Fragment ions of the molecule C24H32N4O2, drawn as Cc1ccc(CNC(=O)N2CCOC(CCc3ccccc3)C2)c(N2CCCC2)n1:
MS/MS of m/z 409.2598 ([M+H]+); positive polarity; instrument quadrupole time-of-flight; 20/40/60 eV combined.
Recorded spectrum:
intense (over 30%): 175.124 [C11H15N2+], 163.124 [C10H15N2+], 409.261 [C24H33N4O2+] | moderate (5 to 30%): 218.129 [C12H16N3O+], 106.065 [C7H8N+], 131.086 [C10H11+], 161.108 [C10H13N2+] | faint (up to 5%): 121.076 [C7H9N2+], 160.100 [C10H12N2+], 173.108 [C11H13N2+], 79.054 [C6H7+], 91.055 [C7H7+], 146.090, 77.039 [C6H5+], 145.076 [C9H9N2+], 147.092 [C9H11N2+]
